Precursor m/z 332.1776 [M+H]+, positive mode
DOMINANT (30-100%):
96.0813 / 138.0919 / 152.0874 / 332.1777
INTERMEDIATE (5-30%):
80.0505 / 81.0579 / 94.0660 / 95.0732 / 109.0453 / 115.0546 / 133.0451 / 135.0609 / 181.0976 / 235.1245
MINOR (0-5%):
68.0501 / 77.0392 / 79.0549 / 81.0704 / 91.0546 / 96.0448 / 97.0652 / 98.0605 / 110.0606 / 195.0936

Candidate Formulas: C11H22FN9S (+0.1 ppm), C18H22FN3O2 (+2.2 ppm), C15H26ClF4N (+4.0 ppm); 36 CHNOPSFCl formulas within 10 ppm
Formula: C18H22FN3O2
Fragments: 181.0976 C9H13N2O2+, 152.0874 C9H11FN+, 135.0609 C9H8F+, 109.0453 C7H6F+, 96.0813 C6H10N+
Smiles: CCC(NC(=O)NC1CC1c1cccc(F)c1)c1c(C)noc1C
Instrument: Bruker timsTOF Pro 2
Collision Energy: stepped 20/40/60 eV
Ccs: 180.3
